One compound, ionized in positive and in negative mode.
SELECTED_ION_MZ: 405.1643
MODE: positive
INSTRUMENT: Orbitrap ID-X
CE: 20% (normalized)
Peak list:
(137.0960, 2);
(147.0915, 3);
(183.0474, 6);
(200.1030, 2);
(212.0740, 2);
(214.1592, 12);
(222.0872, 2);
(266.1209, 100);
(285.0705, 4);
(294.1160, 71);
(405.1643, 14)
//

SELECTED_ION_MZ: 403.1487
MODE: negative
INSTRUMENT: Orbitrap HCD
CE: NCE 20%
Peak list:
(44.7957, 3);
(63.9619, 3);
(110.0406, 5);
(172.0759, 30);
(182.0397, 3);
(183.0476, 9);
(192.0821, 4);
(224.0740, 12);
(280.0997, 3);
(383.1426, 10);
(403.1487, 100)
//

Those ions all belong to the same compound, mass 404.1570 from 405.1643 as [M+H]+; 404.1560 from 403.1487 as [M-H]-.
Question: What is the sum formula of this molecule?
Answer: C21H25FN2O3S
Question: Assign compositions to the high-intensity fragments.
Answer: from the [M+H]+ precursor, 294.1160 C15H20NO3S+, 285.0705 C12H14FN2O3S+, 266.1209 C14H20NO2S+, 183.0474 C9H11O2S+
Question: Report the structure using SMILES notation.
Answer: c1cccc(F)c1NC(=O)C1CCCN(S(=O)(=O)c2c(C)cc(C)cc2C)C1
